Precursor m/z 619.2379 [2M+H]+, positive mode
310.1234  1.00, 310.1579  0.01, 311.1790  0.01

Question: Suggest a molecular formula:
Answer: C14H19N3O3S
Question: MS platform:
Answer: Bruker timsTOF Pro 2
Question: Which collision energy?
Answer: 20 eV
Question: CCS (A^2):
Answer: 238.9
